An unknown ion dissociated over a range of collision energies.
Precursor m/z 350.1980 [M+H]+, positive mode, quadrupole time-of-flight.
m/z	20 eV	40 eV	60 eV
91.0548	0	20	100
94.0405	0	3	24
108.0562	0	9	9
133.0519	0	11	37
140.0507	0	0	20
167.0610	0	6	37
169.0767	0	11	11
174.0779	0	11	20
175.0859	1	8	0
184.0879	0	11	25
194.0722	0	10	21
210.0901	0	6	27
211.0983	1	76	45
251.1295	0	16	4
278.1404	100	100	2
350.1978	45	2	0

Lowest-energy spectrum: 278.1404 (C16H16N5+) on top. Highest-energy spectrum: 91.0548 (C7H7+) on top.
Identify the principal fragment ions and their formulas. 278.1404 C16H16N5+; 211.0983 C12H11N4+; 174.0779 C8H8N5+; 133.0519 C6H5N4+; 91.0548 C7H7+. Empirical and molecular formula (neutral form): C20H23N5O. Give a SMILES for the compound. CC1(C)COC(c2ccccc2)CN1c1nccn2c(C3CC3)nnc12.
